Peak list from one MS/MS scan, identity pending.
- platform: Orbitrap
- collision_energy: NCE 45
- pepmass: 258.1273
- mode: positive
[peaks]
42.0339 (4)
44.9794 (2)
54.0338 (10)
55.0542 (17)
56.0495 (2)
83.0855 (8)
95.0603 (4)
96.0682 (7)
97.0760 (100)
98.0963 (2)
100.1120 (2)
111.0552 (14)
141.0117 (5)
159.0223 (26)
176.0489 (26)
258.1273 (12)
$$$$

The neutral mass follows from [M+H]+ as 258.1273 - 1.0073 = 257.1200 Da.
There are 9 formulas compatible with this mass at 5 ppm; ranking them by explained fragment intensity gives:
C11H19N3O2S +0.9 ppm, 100%
C9H13F2N7 -0.1 ppm, 91%
C6H14F3N7O -4.5 ppm, 66%
C11H16F5N -1.0 ppm, 31%
A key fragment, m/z 141.0117, matches C5H5N2OS+ derived from C11H19N3O2S and has no counterpart in C9H13F2N7.
The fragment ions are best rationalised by C11H19N3O2S (delta +0.9 ppm, RDBE 4).
Product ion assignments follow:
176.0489 C5H10N3O2S+, loss of C6H10
159.0223 C5H7N2O2S+, loss of C6H13N
97.0760 C5H9N2+, loss of C6H11NO2S
96.0682 C5H8N2+, loss of C6H12NO2S
83.0855 C6H11+, loss of C5H9N3O2S
55.0542 C4H7+, loss of C7H13N3O2S
54.0338 C3H4N+, loss of C8H16N2O2S
The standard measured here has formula C11H19N3O2S and structure Cc1n[nH]c(C)c1S(=O)(=O)NCC1CCCC1.
